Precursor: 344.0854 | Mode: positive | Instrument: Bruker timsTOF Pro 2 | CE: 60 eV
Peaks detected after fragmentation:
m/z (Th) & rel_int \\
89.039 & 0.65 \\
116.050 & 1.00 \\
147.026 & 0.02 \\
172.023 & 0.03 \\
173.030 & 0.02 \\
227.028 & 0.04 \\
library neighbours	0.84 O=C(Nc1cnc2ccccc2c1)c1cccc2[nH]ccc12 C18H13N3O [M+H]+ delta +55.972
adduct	[M+H]+
candidate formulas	C20H13N3OS (+0.6 ppm), C17H14FN3O2S (-2.8 ppm), C12H17F3NO5P (-4.4 ppm), C25H10FN (-4.7 ppm), C7H17F4N5O2S2 (+6.2 ppm); 92 CHNOPSFCl formulas within 10 ppm
formula	C20H13N3OS
smiles	N#Cc1ccc(Cn2cnc3scc(-c4ccccc4)c3c2=O)cc1
